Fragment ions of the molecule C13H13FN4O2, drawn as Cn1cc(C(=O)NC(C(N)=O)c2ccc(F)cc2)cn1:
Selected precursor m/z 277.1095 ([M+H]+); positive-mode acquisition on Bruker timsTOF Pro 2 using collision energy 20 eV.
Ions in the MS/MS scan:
MZ = [82.029,109.040,124.056,152.052,204.093,232.088,277.110]
intensity = [25,615,248,76,24,999,324]
CCS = 238.1
